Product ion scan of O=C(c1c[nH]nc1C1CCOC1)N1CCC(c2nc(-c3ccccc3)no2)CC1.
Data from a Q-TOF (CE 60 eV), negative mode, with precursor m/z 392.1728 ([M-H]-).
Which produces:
107.062	25
117.046	100
121.041	10
133.040	11
135.056	7
137.072	7
150.068	8
162.067	15
192.078	20
202.099	5
216.114	8
243.126	32
244.110	24
246.125	12
273.136	37
274.122	33
CCS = 207.9
